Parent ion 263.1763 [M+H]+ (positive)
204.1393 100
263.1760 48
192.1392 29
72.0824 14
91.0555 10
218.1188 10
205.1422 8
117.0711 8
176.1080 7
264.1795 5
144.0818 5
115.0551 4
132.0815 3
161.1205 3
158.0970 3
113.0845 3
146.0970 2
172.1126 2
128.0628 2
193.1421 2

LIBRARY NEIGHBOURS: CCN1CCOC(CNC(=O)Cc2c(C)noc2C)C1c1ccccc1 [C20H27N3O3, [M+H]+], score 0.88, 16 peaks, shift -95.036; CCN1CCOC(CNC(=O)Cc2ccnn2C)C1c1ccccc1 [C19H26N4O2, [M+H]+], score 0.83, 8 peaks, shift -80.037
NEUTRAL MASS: 262.1681
CANDIDATE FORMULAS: C15H22N2O2 (+3.4 ppm), C14H27ClO2 (-3.6 ppm), C10H23ClN6 (+6.7 ppm), C8H19FN8O (+9.3 ppm), C12H26N2O2S (-9.4 ppm); 8 CHNOPSFCl formulas within 10 ppm
FORMULA: C15H22N2O2
DIAGNOSTIC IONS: 91.0555 = benzyl/tropylium
SMILES: c1cccc(C2C(CNC(C)=O)OCCN2CC)c1
INSTRUMENT: Bruker timsTOF Pro 2
COLLISION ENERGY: 20/40/60 eV combined
CCS: 160.0
